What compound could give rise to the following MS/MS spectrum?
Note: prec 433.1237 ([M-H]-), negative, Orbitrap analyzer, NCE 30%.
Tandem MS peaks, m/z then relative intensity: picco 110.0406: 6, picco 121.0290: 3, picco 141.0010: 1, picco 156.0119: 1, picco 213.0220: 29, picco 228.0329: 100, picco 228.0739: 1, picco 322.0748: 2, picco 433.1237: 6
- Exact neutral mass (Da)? 434.1312
- What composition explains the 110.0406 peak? C6H5FN-
- Elemental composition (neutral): C21H23FN2O5S
- Connectivity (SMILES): CCOC(=O)c1cccc(S(=O)(=O)N2CCC(C(=O)Nc3ccc(F)cc3)CC2)c1
